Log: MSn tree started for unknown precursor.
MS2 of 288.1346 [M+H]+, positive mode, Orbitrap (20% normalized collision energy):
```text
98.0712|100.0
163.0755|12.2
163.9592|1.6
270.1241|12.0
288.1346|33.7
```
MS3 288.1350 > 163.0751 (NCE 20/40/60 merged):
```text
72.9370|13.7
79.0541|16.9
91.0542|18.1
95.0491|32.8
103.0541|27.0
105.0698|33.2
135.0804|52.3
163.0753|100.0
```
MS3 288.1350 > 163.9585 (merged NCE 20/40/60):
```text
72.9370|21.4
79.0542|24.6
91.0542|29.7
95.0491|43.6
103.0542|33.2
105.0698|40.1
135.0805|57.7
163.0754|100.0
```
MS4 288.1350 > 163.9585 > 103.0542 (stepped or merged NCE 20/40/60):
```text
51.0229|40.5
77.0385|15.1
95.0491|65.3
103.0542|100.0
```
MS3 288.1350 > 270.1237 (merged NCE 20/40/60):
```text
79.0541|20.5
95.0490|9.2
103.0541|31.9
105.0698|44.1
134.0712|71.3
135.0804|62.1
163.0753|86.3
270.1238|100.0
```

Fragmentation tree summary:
C15H18N3O3+ -(C5H7N3O)-> C10H11O2+
C15H18N3O3+ -(H2O)-> C15H16N3O2+
Suggest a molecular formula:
C15H17N3O3
Annotation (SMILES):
COc1ccc2c(c1)CC(C(=O)Nc1cc(C)[nH]n1)CO2
